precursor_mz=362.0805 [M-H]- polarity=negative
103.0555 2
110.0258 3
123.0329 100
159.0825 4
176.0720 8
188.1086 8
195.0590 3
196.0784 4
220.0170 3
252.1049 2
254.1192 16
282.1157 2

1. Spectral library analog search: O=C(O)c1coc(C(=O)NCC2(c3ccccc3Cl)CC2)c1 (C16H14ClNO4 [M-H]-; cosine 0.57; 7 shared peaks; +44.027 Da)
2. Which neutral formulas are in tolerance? C18H18ClNO5 (+1.2 ppm), C14H19FNO7P (-1.5 ppm), C20H9N7O (+2.5 ppm); 110 CHNOPSFCl formulas within 10 ppm
3. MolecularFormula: C18H18ClNO5
4. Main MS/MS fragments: 254.1192 C16H16NO2-, 188.1086 C12H14NO-, 176.0720 C10H10NO2-, 159.0825 C11H11O-, 123.0329 C6H5NO2-
5. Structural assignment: O=C(O)c1ccc(C(=O)NCC2(c3ccccc3Cl)CCOCC2)o1
6. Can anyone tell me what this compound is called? 5-({[4-(2-chlorophenyl)oxan-4-yl]methyl}carbamoyl)furan-2-carboxylic acid
7. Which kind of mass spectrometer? Bruker timsTOF Pro 2
8. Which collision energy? 40 eV
9. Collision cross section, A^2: 182.7
